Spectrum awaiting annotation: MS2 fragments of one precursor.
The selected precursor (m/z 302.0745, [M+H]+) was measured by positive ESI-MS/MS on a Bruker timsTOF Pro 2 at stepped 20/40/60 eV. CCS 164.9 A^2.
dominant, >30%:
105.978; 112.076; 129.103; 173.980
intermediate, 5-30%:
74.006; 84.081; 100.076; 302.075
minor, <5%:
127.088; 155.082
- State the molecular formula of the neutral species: C10H15N5O2S2
- Structure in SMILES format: CSc1nsc(NC(=O)N2CCCC(C(N)=O)C2)n1
- What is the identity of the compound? N1-[3-(methylsulfanyl)-1,2,4-thiadiazol-5-yl]piperidine-1,3-dicarboxamide
